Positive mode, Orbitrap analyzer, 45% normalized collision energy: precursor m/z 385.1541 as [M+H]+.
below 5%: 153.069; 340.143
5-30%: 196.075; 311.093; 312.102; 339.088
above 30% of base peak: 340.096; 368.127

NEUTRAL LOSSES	H3N (ammonia) to 368.127
FORMULA	C24H20N2O3
SMILES	CCOc1cccc2cc(C(N)=O)c(=Nc3ccc(-c4ccccc4)cc3)oc12
